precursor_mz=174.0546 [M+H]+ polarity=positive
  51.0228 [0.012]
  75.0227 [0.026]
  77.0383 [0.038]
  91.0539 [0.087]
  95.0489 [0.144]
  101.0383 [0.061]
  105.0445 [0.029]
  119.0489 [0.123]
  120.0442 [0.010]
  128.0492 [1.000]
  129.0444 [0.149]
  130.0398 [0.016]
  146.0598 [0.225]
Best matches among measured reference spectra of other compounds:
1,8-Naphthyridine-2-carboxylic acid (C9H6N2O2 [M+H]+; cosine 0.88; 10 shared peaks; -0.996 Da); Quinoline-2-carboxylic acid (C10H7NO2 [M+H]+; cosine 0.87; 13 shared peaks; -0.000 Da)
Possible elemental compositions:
C10H7NO2 (-2.1 ppm), C5H8ClN5 (+2.9 ppm)
Which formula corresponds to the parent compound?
C10H7NO2
Formula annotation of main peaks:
146.0598 C9H8NO+; 128.0492 C9H6N+; 77.0383 C6H5+
Is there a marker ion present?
77.0383 = phenyl
Which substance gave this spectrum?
Isoquinoline-1-carboxylic acid
Putative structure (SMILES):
O=C(O)c1nccc2ccccc12
Which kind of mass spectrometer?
Orbitrap ID-X
CE:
NCE 60
